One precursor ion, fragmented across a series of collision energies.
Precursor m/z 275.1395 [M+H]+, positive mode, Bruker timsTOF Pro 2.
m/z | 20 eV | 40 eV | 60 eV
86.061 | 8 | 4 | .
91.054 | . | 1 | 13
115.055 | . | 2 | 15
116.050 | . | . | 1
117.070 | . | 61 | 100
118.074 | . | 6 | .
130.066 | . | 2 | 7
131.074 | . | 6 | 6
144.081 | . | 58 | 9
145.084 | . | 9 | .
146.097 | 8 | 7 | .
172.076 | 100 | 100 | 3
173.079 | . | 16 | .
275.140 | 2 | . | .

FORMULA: C15H18N2O3
SMILES: Cc1ccc2[nH]c(C(=O)NCCCC(=O)O)cc2c1C
